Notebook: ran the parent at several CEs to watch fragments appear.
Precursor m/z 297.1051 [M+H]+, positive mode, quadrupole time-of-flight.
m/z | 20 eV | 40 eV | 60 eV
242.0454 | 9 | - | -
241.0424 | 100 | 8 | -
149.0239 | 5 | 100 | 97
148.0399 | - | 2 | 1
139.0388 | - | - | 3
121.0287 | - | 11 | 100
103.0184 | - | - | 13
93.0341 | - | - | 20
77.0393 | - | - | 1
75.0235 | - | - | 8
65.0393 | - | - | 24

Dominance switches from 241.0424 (C10H7F2N2O3+) to 121.0287 (C7H5O2+) across the collision energy range.
1. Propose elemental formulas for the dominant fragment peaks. 241.0424 C10H7F2N2O3+, 121.0287 C7H5O2+, 103.0184 C7H3O+
2. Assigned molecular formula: C14H14F2N2O3
3. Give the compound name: tert-butyl 4-[5-(difluoromethyl)-1,3,4-oxadiazol-2-yl]benzoate
4. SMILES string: n1nc(-c2ccc(C(=O)OC(C)(C)C)cc2)oc1C(F)F
